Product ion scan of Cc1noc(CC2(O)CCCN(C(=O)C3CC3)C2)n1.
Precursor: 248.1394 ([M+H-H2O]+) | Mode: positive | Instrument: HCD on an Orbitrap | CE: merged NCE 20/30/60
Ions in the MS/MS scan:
<pre>
m/z 41.0386 (7) C3H5+
m/z 69.0332 (52) C4H5O+
m/z 96.0805 (41) C6H10N+
m/z 159.0066 (29)
m/z 180.1132 (100) C9H14N3O+
m/z 248.1400 (26) C13H18N3O2+
</pre>
